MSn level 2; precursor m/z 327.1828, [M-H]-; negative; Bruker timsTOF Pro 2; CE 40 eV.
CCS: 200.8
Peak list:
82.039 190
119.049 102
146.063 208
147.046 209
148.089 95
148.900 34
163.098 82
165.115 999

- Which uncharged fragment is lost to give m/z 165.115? C10H10O2
- What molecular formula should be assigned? C18H24N4O2
- Key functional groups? amide; methoxy; benzene ring; piperidine
- Proposed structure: COc1ccccc1CCC(=O)N1CCCCC1c1n[nH]c(C)n1
